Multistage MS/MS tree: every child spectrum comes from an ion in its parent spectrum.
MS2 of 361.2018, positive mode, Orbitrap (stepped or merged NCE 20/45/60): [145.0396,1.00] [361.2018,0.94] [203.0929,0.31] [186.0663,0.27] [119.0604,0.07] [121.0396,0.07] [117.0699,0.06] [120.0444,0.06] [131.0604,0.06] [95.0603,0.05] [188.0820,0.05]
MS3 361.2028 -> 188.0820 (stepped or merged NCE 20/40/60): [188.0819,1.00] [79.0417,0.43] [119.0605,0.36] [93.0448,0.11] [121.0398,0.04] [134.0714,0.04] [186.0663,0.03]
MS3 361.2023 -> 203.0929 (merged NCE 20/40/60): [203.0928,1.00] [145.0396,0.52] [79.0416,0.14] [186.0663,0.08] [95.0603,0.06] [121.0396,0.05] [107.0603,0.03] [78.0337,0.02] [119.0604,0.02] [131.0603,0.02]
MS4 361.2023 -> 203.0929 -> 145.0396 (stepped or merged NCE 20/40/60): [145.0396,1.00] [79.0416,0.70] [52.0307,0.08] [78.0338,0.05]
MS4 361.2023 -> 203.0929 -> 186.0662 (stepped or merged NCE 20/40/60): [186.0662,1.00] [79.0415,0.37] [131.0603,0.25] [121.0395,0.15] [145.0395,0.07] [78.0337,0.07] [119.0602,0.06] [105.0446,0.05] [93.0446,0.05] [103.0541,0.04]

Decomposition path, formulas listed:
C22H25N4O+ -(C12H15N)-> C10H10N3O+
C22H25N4O+ -(C12H14)-> C10H11N4O+ -(C2H6N2)-> C8H5N2O+
C22H25N4O+ -(C12H14)-> C10H11N4O+ -(H3N)-> C10H8N3O+
adduct: [M+H]+
formula: C22H24N4O
smiles: Cc1c(C(=O)NC(C)c2ccc3c(c2)CCCC3)cnn1-c1ccncc1
